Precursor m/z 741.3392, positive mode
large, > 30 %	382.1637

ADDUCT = [2M+Na]+
FORMULA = C21H21N5O
FRAGMENTS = 382.1637 C21H21N5NaO+
INSTRUMENT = Bruker timsTOF Pro 2
COLLISION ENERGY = 40 eV
CCS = 272.1
